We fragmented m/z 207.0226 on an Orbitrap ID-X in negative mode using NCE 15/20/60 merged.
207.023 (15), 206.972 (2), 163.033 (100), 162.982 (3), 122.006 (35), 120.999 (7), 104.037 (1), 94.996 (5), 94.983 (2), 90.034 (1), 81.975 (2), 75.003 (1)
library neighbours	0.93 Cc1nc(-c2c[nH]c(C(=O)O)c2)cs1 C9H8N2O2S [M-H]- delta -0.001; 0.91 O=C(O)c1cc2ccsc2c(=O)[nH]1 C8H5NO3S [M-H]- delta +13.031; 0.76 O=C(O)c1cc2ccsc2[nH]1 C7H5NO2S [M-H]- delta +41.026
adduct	[M-H]-
formula	C9H8N2O2S
fragments	163.033 C8H7N2S-
rdbe	7
smiles	Cc1nc(-c2c[nH]cc2C(=O)O)cs1
